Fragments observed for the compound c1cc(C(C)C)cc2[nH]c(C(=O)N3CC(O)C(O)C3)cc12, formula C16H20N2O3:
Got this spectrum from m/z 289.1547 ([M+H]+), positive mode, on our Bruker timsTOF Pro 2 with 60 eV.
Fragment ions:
strong (>30%): 131.086 143.074
medium (5-30%): 115.055 116.061 158.098 186.091
Ion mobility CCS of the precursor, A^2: 175.2
